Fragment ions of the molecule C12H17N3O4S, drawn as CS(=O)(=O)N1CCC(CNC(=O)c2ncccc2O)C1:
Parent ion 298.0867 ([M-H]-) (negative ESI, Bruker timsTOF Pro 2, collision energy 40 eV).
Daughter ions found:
abundant (30-100%)	94.030 [C5H4NO-] 177.067 [C9H9N2O2-] 220.109 [C11H14N3O2-]
less abundant (5-30%)	137.035 [C6H5N2O2-] 218.093 [C11H12N3O2-]
low abundance (0-5%)	93.997 [CH4NO2S-] 119.025 [C6H3N2O-] 163.050 [C8H7N2O2-] 298.087 [C12H16N3O4S-]
